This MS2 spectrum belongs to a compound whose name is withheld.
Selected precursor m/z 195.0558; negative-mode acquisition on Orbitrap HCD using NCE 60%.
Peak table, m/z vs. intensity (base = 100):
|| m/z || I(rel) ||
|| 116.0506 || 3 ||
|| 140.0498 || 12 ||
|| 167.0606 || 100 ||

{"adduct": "[M-H]-", "neutral_mass": "196.0637", "precursor_ion": "C12H7N2O-", "fragments": "167.0606 C11H7N2-", "neutral_losses": "CO (carbon monoxide) to 167.0606", "formula": "C12H8N2O", "rdbe": "10", "class": "Harmala alkaloids", "np_class": "Alkaloids / Tryptophan alkaloids / Carboline alkaloids", "groups": "aldehyde; benzene ring; pyridine; indole", "smiles": "c1ccc2[nH]c3c(C=O)nccc3c2c1", "name": "9H-pyrido[3,4-b]indole-1-carbaldehyde", "main_genus": "Picrasma"}
